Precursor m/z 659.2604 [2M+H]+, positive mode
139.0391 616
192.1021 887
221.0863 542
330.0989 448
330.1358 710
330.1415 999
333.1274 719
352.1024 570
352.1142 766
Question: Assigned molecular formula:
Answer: C18H19NO5
Question: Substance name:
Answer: 5-{[2-(2,3-dihydro-1-benzofuran-5-yl)-N-methylacetamido]methyl}-2-methylfuran-3-carboxylic acid
Question: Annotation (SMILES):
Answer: Cc1oc(CN(C)C(=O)Cc2ccc3c(c2)CCO3)cc1C(=O)O
Question: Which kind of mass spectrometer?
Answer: Bruker timsTOF Pro 2
Question: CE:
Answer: 40 eV
Question: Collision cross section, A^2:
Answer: 236.7
